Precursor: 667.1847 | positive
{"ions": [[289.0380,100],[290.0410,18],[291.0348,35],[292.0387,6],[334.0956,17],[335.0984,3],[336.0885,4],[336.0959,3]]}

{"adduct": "[2M+H]+", "formula": "C16H16ClN3O3", "smiles": "Clc1ccc(NC(=O)c2ccn(C)c(=O)c2)c(C(=O)NCC)c1", "instrument": "Bruker timsTOF Pro 2", "collision_energy": "40 eV", "ccs": "243.5"}
